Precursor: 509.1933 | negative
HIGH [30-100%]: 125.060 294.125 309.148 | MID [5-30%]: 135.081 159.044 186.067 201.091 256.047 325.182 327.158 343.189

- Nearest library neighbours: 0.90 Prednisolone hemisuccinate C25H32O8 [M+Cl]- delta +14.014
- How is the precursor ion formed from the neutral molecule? [M+Cl]-
- Neutral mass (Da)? 474.2254
- Predicted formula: C26H34O8
- Ion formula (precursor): C26H34ClO8-
- Assigned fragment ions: 294.125 C19H18O3-, 201.091 C13H13O2-, 186.067 C12H10O2-, 159.044 C10H7O2-, 125.060 C7H9O2-
- How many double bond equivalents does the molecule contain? 10
- Which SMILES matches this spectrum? CC1CC2C(C(O)CC3(C)C2CCC3(O)C(=O)COC(=O)CCC(=O)O)C2(C)C=CC(=O)C=C12
- Common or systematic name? Methylprednisolone hemisuccinate
- MS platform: Orbitrap ID-X
- Energy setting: NCE 60
